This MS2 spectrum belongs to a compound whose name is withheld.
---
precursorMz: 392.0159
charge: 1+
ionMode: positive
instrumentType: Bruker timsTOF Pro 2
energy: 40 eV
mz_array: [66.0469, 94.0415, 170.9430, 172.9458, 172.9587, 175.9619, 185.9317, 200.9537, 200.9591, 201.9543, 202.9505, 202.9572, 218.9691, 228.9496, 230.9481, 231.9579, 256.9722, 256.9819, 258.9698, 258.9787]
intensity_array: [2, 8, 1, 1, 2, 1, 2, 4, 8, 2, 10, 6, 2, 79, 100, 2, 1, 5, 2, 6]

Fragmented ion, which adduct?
[M+H]+
What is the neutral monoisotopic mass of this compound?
391.0089
MolecularFormula:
C14H18BrNO5S
Functional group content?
amide; methoxy; benzene ring; aryl bromide
Translate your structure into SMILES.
c1(C(=O)NC2CCS(=O)(=O)C2)cc(Br)c(OCC)c(OC)c1
